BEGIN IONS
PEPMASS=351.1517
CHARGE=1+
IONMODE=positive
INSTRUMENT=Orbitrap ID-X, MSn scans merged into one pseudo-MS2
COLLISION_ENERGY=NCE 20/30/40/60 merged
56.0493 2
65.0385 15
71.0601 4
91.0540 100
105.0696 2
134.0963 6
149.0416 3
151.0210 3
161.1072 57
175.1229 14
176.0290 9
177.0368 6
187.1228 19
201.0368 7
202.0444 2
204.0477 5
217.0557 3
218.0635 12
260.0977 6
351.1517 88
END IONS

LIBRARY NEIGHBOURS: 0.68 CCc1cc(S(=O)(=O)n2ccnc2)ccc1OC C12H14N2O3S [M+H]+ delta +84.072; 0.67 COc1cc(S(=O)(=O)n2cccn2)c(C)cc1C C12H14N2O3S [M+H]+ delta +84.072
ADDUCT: [M+H]+
FORMULA: C21H22N2OS
PRECURSOR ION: C21H23N2OS+
DIAGNOSTIC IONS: 91.0540 = benzyl/tropylium
SMILES: Cc1ccc2scc(N3CCN(Cc4ccccc4)CC3)c(=O)c2c1
NAME: 3-(4-benzylpiperazin-1-yl)-6-methyl-4H-thiochromen-4-one
